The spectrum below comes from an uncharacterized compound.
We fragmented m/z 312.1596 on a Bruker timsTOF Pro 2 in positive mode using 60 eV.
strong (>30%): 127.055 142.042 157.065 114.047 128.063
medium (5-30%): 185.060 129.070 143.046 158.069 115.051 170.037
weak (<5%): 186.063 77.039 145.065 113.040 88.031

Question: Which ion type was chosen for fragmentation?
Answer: [M+H]+
Question: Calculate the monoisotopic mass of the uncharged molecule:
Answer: 311.1521
Question: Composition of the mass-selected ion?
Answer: C19H22NO3+
Question: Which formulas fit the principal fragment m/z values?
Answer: 157.065 C11H9O+; 142.042 C10H6O+; 128.063 C10H8+; 127.055 C10H7+; 114.047 C9H6+
Question: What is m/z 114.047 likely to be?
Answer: C9H6+
Question: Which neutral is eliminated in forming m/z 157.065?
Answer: C8H13NO2
Question: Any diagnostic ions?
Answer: 77.039 = phenyl
Question: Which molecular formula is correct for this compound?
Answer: C19H21NO3
Question: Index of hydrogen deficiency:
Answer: 10
Question: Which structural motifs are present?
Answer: amide, alcohol, methoxy, benzene ring, pyrrolidine
Question: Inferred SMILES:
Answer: COc1ccc(C(=O)N2CCC(O)(C3CC3)C2)c2ccccc12
